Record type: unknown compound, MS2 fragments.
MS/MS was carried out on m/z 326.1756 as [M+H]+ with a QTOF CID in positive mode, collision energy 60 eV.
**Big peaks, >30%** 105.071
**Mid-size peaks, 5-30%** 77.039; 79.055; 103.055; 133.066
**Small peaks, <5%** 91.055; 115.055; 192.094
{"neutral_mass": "325.1678", "fragments": "133.066 C9H9O+; 115.055 C9H7+; 105.071 C8H9+; 103.055 C8H7+; 91.055 C7H7+; 79.055 C6H7+; 77.039 C6H5+", "formula": "C20H23NO3", "smiles": "Cc1ccc(CN(CCO)C(=O)C2OCCc3ccccc32)cc1"}
